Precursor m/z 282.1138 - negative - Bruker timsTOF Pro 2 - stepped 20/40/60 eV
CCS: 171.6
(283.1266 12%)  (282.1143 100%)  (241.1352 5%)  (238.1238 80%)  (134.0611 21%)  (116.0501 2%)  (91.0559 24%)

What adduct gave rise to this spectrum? [M-H]-
What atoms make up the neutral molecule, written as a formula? C17H17NO3
Identify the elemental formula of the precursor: C17H16NO3-
Fragment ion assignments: 238.1238 C16H16NO-; 134.0611 C8H8NO-; 91.0559 C7H7-
Annotation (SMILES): c1cc(CCNC(=O)c2ccccc2C)cc(C(=O)O)c1
